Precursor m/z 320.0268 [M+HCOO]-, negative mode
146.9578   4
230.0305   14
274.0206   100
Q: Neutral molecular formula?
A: C10H13NO4S2
Q: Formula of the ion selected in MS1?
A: C11H14NO6S2-
Q: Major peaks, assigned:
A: 274.0206 C10H12NO4S2-; 230.0305 C9H12NO2S2-; 146.9578 C4H3O2S2-
Q: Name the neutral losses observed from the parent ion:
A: CH2O2 (formic acid from the adduct) to 274.0206
Q: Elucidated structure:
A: O=C(O)C1CCN(S(=O)(=O)c2cccs2)CC1
Q: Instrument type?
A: Orbitrap ID-X
Q: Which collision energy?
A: 20% (normalized)
